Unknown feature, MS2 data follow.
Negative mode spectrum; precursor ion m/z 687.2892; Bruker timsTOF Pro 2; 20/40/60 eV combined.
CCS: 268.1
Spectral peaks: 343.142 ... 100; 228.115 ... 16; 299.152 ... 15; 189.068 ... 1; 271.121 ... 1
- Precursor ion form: [2M-H]-
- Interpreted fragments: 299.152 C16H19N4O2-; 228.115 C13H14N3O-
- Which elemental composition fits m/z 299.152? C16H19N4O2-
- Formula: C17H20N4O4
- Anyone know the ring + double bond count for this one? 10
- Translate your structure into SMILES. CCn1nc(C)cc1C(=O)Nc1ccc(C(=O)NC(C)C(=O)O)cc1
- Best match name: 2-{[4-(1-ethyl-3-methyl-1H-pyrazole-5-amido)phenyl]formamido}propanoic acid
